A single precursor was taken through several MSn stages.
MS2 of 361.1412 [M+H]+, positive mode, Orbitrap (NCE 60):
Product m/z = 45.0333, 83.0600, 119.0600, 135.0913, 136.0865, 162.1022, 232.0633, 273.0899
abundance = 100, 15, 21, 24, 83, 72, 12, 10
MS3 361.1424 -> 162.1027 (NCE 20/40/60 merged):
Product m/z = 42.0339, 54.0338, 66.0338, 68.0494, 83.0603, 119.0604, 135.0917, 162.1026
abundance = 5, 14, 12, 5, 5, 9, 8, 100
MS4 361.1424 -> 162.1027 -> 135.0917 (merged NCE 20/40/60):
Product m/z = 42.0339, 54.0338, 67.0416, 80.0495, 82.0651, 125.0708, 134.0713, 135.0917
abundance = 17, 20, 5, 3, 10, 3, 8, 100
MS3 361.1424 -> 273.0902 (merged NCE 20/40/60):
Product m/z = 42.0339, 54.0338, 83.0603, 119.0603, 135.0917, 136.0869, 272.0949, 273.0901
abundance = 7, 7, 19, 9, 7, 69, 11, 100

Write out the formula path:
C18H22ClN4O2+ -(C4H8O2)-> C14H14ClN4+
Which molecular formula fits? C18H21ClN4O2. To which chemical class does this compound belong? Organoheterocyclic compounds > Azoles > Pyrazoles. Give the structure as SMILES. Cc1cc(NCCOCCO)n2nc(-c3ccc(Cl)cc3)c(C)c2n1.
